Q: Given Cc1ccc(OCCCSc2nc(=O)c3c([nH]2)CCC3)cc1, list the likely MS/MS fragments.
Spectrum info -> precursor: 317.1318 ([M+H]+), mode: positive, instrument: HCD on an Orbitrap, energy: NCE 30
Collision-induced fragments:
93.0696 53 C7H9+
107.0489 28 C7H7O+
109.0646 23 C7H9O+
121.0646 782 C8H9O+
122.0598 45
149.0959 778 C10H13O+
150.0912 45
152.0163 40 C7H6NOS+
169.0429 536 C7H9N2OS+
181.0429 60 C8H9N2OS+
209.0743 999 C10H13N2OS+
317.1316 192 C17H21N2O2S+
